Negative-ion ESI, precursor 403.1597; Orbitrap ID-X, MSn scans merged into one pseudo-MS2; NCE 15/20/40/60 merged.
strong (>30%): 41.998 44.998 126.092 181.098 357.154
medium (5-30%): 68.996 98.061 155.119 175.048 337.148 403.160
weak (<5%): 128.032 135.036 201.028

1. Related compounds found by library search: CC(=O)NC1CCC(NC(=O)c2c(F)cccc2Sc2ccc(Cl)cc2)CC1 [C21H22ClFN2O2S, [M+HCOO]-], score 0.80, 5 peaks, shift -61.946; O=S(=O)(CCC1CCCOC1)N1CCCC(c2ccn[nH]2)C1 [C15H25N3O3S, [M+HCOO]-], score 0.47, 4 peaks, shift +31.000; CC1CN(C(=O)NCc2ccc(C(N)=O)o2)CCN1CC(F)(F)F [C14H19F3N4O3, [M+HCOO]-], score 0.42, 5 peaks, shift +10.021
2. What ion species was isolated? [M+HCOO]-
3. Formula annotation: C16H21F3N4O2
4. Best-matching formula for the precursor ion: C17H22F3N4O4-
5. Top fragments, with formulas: 357.154 C16H20F3N4O2-, 181.098 C9H13N2O2-, 41.998 CNO-
6. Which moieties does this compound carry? amide; urea; pyridine; trifluoromethyl
7. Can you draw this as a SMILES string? CCNC(=O)C1(CNC(=O)NCc2cnccc2C(F)(F)F)CCC1
8. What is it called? N-ethyl-1-{[({[4-(trifluoromethyl)pyridin-3-yl]methyl}carbamoyl)amino]methyl}cyclobutane-1-carboxamide
